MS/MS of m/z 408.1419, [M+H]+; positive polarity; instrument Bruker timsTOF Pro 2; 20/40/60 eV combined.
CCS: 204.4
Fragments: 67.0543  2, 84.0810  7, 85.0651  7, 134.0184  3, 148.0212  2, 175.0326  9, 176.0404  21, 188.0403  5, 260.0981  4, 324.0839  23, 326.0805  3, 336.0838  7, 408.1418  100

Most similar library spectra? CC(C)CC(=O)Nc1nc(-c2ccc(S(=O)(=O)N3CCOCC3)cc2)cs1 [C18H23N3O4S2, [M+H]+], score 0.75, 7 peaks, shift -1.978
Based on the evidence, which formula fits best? C19H25N3O3S2
Main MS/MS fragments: 336.0838 C15H18N3O2S2+, 324.0839 C14H18N3O2S2+, 260.0981 C14H16N2OS+, 176.0404 C9H8N2S+, 175.0326 C9H7N2S+, 85.0651 C5H9O+, 84.0810 C5H10N+
In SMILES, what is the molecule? O=S(=O)(c1ccc(-c2csc(NCC3CCCO3)n2)cc1)N1CCCCC1
